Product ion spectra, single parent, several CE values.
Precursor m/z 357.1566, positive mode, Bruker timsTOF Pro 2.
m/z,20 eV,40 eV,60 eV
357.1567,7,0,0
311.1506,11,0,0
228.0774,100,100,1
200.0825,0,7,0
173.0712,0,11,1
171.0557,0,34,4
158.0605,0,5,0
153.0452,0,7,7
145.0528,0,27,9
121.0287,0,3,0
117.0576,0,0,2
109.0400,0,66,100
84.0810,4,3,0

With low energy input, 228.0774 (C12H10N3O2+) is the prominent product ion; with high energy input, 109.0400 (C5H5N2O+) is.
Precursor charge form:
[M+H]+
Annotate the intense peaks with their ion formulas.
311.1506 C17H19N4O2+; 228.0774 C12H10N3O2+; 173.0712 C10H9N2O+; 171.0557 C10H7N2O+; 109.0400 C5H5N2O+
Q: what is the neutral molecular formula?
C18H20N4O4
Proposed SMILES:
Cn1cc(C(=O)Nc2cccc(C(=O)N3CCCCC3C(=O)O)c2)cn1
